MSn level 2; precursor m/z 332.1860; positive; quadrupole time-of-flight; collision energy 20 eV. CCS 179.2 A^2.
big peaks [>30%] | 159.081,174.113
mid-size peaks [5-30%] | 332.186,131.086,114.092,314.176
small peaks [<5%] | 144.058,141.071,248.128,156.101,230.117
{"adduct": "[M+H]+", "neutral_mass": "331.1784", "candidate_formulas": "C19H25NO4 (+1.1 ppm), C17H24F3NO2 (+8.5 ppm), C11H26FN3O7 (+9.8 ppm); 28 CHNOPSFCl formulas within 10 ppm", "formula": "C19H25NO4", "fragments": "314.176 C19H24NO3+; 174.113 C8H16NO3+; 159.081 C11H11O+; 131.086 C10H11+; 114.092 C6H12NO+", "smiles": "Cc1ccccc1C1CC1C(=O)N(CCC(=O)O)C1CCOCC1"}
